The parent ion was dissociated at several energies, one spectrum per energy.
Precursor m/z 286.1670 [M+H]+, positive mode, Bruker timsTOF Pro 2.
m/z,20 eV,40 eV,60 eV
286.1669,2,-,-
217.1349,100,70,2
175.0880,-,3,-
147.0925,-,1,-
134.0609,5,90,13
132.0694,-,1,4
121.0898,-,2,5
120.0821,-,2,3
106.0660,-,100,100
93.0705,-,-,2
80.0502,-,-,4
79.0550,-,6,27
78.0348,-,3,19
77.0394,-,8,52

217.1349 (C13H17N2O+) dominates at low energy and 106.0660 (C7H8N+) at high energy.
1. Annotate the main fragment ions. 217.1349 C13H17N2O+; 134.0609 C8H8NO+; 106.0660 C7H8N+; 78.0348 C5H4N+; 77.0394 C6H5+
2. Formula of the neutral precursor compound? C15H19N5O
3. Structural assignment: CCc1cncc(C(=O)N2CCCC2Cn2ccnn2)c1
4. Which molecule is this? 3-ethyl-5-[(2S)-2-[(1H-1,2,3-triazol-1-yl)methyl]pyrrolidine-1-carbonyl]pyridine
